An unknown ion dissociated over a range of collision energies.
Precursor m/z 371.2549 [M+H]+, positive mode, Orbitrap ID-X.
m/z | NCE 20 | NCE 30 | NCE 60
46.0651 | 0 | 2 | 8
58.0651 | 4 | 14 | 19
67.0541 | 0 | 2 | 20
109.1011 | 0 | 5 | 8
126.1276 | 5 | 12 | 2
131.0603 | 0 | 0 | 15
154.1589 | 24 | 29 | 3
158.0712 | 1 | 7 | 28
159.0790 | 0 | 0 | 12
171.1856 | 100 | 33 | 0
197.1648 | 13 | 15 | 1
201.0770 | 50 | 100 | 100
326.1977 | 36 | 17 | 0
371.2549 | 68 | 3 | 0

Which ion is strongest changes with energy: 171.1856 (C10H23N2+) at the low end, 201.0770 (C10H9N4O+) at the high end.
Major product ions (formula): 326.1977 C18H24N5O+; 201.0770 C10H9N4O+; 197.1648 C11H21N2O+; 171.1856 C10H23N2+; 159.0790 C9H9N3+; 158.0712 C9H8N3+; 154.1589 C10H20N+; 126.1276 C8H16N+
Which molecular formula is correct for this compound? C20H30N6O
What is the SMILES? N(C)(C)C(CNC(=O)NCc1ccc(-n2ccnc2)nc1)C1CCCCC1
